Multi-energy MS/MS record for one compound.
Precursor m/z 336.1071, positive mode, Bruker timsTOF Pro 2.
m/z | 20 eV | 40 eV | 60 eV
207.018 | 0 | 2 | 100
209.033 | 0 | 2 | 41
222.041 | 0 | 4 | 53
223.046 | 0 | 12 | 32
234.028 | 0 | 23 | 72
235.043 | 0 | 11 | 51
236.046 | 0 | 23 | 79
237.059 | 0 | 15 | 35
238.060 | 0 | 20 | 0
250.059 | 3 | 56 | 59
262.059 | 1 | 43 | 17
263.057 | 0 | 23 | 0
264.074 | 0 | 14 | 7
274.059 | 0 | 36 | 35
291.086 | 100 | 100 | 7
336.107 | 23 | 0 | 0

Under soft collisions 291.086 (C14H10F3N4+) leads; under hard collisions 207.018 (C10H2F3N2+) leads.
ADDUCT: [M+H]+
FRAGMENTS: 291.086 C14H10F3N4+, 274.059 C14H7F3N3+, 264.074 C13H9F3N3+, 262.059 C13H7F3N3+, 250.059 C12H7F3N3+, 238.060 C11H7F3N3+, 234.028 C11H3F3N3+, 223.046 C11H6F3N2+
FORMULA: C15H12F3N5O
SMILES: NC(=O)C1CN(c2c(C#N)cnc3c(F)c(F)c(F)cc23)CCN1
